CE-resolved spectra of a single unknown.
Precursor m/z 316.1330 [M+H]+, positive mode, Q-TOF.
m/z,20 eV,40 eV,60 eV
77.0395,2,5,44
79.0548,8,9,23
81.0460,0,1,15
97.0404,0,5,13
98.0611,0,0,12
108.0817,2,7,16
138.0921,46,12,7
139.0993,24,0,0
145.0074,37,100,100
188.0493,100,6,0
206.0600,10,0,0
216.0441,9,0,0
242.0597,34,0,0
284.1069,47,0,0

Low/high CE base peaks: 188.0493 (C6H10N3O2S+) / 145.0074 (C4H5N2O2S+).
fragments: 284.1069 C12H18N3O3S+; 242.0597 C9H12N3O3S+; 206.0600 C6H12N3O3S+; 188.0493 C6H10N3O2S+; 145.0074 C4H5N2O2S+; 139.0993 C8H13NO+; 138.0921 C8H12NO+; 108.0817 C7H10N+
formula: C13H21N3O4S
name: 6-methoxy-4-[(1-methyl-1H-pyrazol-4-yl)sulfonyl]-octahydro-2H-1,4-benzoxazine
smiles: COC1CCC2OCCN(S(=O)(=O)c3cnn(C)c3)C2C1
